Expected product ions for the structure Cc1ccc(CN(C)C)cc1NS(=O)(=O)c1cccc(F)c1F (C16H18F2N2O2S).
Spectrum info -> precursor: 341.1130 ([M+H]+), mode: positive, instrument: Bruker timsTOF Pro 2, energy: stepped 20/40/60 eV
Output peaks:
peak_mz,rel_int
65.039,2
91.054,72
104.050,2
106.065,4
113.020,7
117.057,3
118.065,20
119.073,82
134.060,6
176.982,2
205.083,3
212.088,3
232.093,4
296.056,100
298.054,7
341.113,53
CCS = 170.9
